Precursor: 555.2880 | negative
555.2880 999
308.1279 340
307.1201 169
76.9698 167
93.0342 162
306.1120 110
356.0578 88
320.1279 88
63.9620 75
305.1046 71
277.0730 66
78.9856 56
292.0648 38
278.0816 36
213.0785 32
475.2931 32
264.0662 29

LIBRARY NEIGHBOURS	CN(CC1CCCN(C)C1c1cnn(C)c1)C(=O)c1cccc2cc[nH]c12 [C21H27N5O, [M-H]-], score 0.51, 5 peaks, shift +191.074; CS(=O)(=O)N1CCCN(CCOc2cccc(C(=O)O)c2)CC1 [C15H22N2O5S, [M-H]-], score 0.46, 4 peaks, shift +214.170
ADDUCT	[M-H]-
FORMULA	C31H44N2O5S
CLASS	Carbonyl compounds
NAME	Dronedarone
SMILES	CCCCc1oc2ccc(NS(C)(=O)=O)cc2c1C(=O)c1ccc(OCCCN(CCCC)CCCC)cc1
INSTRUMENT	Orbitrap ID-X
COLLISION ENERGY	merged NCE 20/60
